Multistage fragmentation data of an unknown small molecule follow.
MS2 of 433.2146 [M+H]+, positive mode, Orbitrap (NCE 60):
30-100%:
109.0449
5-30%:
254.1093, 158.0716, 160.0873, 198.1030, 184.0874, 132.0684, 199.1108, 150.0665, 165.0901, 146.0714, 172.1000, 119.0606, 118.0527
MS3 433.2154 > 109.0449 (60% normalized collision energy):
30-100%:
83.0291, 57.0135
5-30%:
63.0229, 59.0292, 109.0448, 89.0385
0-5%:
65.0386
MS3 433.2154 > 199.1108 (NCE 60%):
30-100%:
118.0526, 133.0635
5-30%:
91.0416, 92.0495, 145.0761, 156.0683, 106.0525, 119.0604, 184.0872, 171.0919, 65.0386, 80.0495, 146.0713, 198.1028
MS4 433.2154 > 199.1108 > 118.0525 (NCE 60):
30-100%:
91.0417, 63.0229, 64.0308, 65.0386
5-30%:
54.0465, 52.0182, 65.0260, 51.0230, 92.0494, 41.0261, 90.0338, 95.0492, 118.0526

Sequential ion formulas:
C24H26FN6O+ -(C17H20N6O)-> C7H6F+
1. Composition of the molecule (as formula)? C24H25FN6O
2. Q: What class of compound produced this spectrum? Benzimidazoles
3. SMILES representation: CN(c1nccc(=O)[nH]1)C1CCN(c2nc3ccccc3n2Cc2ccc(F)cc2)CC1
4. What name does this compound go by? Mizolastine
